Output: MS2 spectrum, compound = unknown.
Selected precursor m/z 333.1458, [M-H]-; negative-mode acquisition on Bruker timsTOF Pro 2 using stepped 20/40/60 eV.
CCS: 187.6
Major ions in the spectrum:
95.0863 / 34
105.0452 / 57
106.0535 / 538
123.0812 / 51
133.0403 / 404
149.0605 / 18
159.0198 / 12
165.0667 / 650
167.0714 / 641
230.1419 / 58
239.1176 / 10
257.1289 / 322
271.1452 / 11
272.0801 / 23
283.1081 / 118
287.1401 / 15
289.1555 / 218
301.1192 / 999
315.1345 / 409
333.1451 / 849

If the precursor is [M-H]-, then M = 333.1458 + 1.0073 = 334.1531 Da.
Entry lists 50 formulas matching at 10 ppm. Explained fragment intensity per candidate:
C17H22N2O5 +0.6 ppm, 97%
C15H24F2N2O2S +1.3 ppm, 92%
C10H22N8O3S -1.4 ppm, 98%
C12H23ClN6O3 +3.2 ppm, 88%
Rather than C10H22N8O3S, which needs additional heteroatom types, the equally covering C17H22N2O5 is selected (+0.6 ppm, RDBE 8).
Working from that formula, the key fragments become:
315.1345 C17H19N2O4-, loss of water (H2O)
301.1192 C16H17N2O4-, loss of methanol (CH4O)
289.1555 C16H21N2O3-, loss of carbon dioxide (CO2)
283.1081 C16H15N2O3-, loss of CH6O2
257.1289 C15H17N2O2-, loss of C2H4O3
167.0714 C9H11O3-, loss of C8H10N2O2
165.0667 C8H9N2O2-, loss of C9H12O3
133.0403 C7H5N2O-, loss of C10H16O4
106.0535 C6H6N2-, loss of C11H15O5
Assign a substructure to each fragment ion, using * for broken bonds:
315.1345 *C(=O)C1(CC(=O)Nc2ccc(NC(=O)OC)cc2)CCCCC1
301.1192 *C(=O)Nc1ccc(NC(=O)CC2(C(=O)O)CCCCC2)cc1
289.1555 *C1(CC(=O)Nc2ccc(NC(=O)OC)cc2)CCCCC1
283.1081 *C(=O)Nc1ccc(NC(=O)CC2(C(*)=O)CCCCC2)cc1
Confirmed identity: 1-[({4-[(methoxycarbonyl)amino]phenyl}carbamoyl)methyl]cyclohexane-1-carboxylic acid, C17H22N2O5, COC(=O)Nc1ccc(NC(=O)CC2(C(=O)O)CCCCC2)cc1
